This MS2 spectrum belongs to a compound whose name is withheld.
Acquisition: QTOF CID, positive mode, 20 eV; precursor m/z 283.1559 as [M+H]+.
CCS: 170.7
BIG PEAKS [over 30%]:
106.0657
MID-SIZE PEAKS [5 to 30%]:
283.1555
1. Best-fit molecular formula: C16H18N4O
2. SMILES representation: CCc1nn(CCc2ccccn2)c(=O)c(C#N)c1CC
3. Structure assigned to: 5,6-diethyl-3-oxo-2-[2-(pyridin-2-yl)ethyl]-2,3-dihydropyridazine-4-carbonitrile
